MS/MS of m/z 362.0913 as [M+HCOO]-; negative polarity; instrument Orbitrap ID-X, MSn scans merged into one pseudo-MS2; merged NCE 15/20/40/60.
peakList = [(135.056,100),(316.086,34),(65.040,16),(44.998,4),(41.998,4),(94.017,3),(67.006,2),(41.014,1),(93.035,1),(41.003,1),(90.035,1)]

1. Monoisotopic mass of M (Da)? 317.0931
2. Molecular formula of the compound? C16H16ClN3O2
3. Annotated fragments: 316.086 C16H15ClN3O2-; 135.056 C7H7N2O-; 41.998 CNO-
4. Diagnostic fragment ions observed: 41.998 = cyanate
5. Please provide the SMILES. O=C(NCCn1cnc(C2CC2)cc1=O)c1ccc(Cl)cc1
